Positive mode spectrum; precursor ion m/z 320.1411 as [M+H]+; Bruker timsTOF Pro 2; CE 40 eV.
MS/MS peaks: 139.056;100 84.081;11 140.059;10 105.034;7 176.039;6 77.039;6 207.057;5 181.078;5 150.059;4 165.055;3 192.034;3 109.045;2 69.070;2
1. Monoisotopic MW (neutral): 319.1332
2. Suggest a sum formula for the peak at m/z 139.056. C8H8FO+
3. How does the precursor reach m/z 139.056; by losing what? C8H11N3O2
4. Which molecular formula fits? C16H18FN3O3
5. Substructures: lactam, methoxy, benzene ring, aryl fluoride
6. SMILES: COc1ccc(Cc2noc(C3(C)CCCNC3=O)n2)cc1F
